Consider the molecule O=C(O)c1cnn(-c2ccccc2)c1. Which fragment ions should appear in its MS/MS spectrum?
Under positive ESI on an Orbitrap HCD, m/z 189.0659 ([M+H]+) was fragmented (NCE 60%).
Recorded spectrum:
144.0441, 94
118.0648, 150
117.0569, 167
116.0491, 196
105.0443, 239
104.0490, 181
95.0488, 999
91.0538, 623
89.0382, 120
77.0382, 245 C6H5+
51.0227, 172
